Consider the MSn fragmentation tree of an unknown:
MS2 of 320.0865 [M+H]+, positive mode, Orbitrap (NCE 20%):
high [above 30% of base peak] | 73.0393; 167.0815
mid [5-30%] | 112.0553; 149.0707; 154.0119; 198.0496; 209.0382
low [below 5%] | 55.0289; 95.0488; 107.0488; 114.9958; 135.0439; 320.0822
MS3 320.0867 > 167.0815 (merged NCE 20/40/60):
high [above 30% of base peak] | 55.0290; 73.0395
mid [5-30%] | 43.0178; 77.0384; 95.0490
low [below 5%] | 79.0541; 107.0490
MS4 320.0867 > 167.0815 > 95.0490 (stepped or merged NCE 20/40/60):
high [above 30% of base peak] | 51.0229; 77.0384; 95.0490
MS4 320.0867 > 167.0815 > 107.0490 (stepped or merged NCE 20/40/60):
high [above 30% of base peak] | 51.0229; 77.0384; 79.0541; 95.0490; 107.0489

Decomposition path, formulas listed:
C15H15FN3O2S+ -(C7H4FNS)-> C8H11N2O2+ -(C2H4N2O)-> C6H7O+
C15H15FN3O2S+ -(C7H4FNS)-> C8H11N2O2+ -(CH4N2O)-> C7H7O+
1. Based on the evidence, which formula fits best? C15H14FN3O2S
2. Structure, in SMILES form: O=C(COc1ccccc1)NNC(=S)Nc1ccc(F)cc1
